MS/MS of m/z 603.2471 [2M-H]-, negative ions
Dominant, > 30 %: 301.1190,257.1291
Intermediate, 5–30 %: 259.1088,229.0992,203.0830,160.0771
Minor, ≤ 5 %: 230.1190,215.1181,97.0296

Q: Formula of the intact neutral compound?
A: C16H18N2O4
Q: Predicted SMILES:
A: C(=O)(O)C1CC(NC(=O)c2ccc3c(c2)CCN3C(C)=O)C1
Q: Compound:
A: (1s,3s)-3-(1-acetyl-2,3-dihydro-1H-indole-5-amido)cyclobutane-1-carboxylic acid
Q: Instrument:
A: Bruker timsTOF Pro 2
Q: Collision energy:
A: 60 eV
Q: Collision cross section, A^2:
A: 235.6
